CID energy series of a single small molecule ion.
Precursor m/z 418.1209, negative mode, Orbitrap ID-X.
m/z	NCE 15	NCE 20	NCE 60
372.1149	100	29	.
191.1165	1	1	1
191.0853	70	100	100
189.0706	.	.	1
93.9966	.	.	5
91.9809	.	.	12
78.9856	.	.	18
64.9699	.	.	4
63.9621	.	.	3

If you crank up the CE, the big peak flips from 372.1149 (C16H23ClN3O3S-) to 191.0853 (C7H15N2O2S-).
Precursor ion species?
[M+HCOO]-
Q: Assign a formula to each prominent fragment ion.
372.1149 C16H23ClN3O3S-; 191.0853 C7H15N2O2S-; 91.9809 CH2NO2S-; 78.9856 CH3O2S-
Suggest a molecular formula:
C16H24ClN3O3S
What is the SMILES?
CS(=O)(=O)NCC1CCCCN1C(=O)NCCc1ccc(Cl)cc1
